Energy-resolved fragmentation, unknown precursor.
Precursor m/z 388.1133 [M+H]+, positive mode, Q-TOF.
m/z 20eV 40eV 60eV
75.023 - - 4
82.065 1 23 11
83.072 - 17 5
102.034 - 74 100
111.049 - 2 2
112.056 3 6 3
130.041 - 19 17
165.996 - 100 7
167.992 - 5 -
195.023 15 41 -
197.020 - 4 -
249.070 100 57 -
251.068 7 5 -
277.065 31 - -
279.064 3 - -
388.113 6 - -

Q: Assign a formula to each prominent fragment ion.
277.065 C13H13N2O3S+, 102.034 C7H4N+, 83.072 C5H9N+, 82.065 C5H8N+
Formula:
C19H18FN3O3S
Can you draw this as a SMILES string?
N(C(=O)C1CCN(S(=O)(=O)c2ccc(C#N)cc2)CC1)c1ccc(F)cc1
What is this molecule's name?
1-(4-cyanobenzenesulfonyl)-N-(4-fluorophenyl)piperidine-4-carboxamide
